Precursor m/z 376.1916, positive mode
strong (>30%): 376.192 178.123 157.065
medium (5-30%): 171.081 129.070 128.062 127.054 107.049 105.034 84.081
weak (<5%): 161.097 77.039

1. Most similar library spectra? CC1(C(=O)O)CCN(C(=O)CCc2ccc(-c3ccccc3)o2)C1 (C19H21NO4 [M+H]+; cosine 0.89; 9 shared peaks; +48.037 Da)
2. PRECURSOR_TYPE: [M+H]+
3. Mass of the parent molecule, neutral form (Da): 375.1834
4. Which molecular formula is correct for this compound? C24H25NO3
5. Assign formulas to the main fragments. 178.123 C11H16NO+, 157.065 C11H9O+, 129.070 C10H9+, 128.062 C10H8+, 84.081 C5H10N+
6. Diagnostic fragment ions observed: 84.081 = tetrahydropyridinium (piperidine type); 77.039 = phenyl
7. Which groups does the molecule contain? amide; phenol; benzene ring; piperidine; furan
8. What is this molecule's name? 1-[4-(4-hydroxyphenyl)piperidin-1-yl]-3-(5-phenylfuran-2-yl)propan-1-one
9. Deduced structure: O=C(CCc1ccc(-c2ccccc2)o1)N1CCC(c2ccc(O)cc2)CC1
10. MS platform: Bruker timsTOF Pro 2
11. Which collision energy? 20/40/60 eV combined
12. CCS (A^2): 199.4
